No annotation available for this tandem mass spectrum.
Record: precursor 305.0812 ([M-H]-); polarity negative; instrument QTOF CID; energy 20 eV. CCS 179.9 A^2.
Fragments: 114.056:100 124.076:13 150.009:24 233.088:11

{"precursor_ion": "C14H14ClN4O2-", "fragments": "114.056 C5H8NO2-", "formula": "C14H15ClN4O2", "groups": "carboxylic acid; tertiary amine; benzene ring; pyrrolidine; aryl chloride", "smiles": "O=C(O)C1CCCN1Cc1cn(-c2ccc(Cl)cc2)nn1"}
